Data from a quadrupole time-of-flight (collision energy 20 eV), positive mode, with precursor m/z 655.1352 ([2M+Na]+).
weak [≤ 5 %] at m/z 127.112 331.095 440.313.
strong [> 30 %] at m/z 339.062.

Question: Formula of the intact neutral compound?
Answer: C14H18Cl2N2O2
Question: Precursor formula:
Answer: C28H36Cl4N4NaO4+
Question: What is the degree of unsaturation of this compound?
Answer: 6
Question: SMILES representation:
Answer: COc1cc(Cl)c(Cl)cc1C(=O)NC1CC(N(C)C)C1
